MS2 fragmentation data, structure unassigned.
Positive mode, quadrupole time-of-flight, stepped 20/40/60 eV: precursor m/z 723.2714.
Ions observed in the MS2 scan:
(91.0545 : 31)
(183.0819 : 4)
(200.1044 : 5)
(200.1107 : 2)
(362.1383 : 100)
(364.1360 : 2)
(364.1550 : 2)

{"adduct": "[2M+H]+", "neutral_mass": "361.1314", "precursor_ion": "C44H39N2O8+", "fragments": "362.1383 C22H20NO4+; 183.0819 C13H11O+; 91.0545 C7H7+", "diagnostic_ions": "91.0545 = benzyl/tropylium", "formula": "C22H19NO4", "rdbe": "14", "groups": "amide; benzene ring", "smiles": "O=C(Nc1ccc(OCc2ccccc2)cc1)C1COc2ccccc2O1"}
